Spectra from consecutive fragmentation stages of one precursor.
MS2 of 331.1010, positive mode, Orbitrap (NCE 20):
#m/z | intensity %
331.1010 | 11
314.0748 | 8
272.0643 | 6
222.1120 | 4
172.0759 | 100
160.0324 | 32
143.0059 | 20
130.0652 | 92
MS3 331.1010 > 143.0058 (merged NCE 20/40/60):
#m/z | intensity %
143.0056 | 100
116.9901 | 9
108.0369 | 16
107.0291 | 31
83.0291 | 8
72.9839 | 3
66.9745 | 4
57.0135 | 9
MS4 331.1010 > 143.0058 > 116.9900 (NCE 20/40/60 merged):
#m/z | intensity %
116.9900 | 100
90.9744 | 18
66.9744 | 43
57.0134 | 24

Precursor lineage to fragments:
C18H17ClFN2O+ -(C11H12N2O)-> C7H5ClF+ -(C2H2)-> C5H3ClF+
ADDUCT	[M+H]+
FORMULA	C18H16ClFN2O
SMILES	O=C(CCc1ccc2[nH]ccc2c1)NCc1ccc(F)c(Cl)c1
NAME	N-[(3-CHLORO-4-FLUOROPHENYL)METHYL]-3-(1H-INDOL-5-YL)PROPANAMIDE
